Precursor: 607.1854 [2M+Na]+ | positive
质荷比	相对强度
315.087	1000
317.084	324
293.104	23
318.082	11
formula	C15H17ClN2O2
instrument	Bruker timsTOF Pro 2
collision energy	40 eV
ccs	240.0
